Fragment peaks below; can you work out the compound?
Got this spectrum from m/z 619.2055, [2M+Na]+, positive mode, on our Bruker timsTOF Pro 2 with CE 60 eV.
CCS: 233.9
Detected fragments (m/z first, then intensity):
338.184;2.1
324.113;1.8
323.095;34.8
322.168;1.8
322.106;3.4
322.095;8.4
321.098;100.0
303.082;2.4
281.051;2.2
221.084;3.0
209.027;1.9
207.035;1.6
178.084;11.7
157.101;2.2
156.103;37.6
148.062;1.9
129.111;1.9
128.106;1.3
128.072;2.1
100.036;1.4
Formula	C14H19ClN2O3
Rdbe	6
Groups	amide, phenol, benzene ring, aryl chloride
Smiles	CCN(CC)C(=O)CCC(=O)Nc1cccc(Cl)c1O
Name	N'-(3-chloro-2-hydroxyphenyl)-N,N-diethylbutanediamide
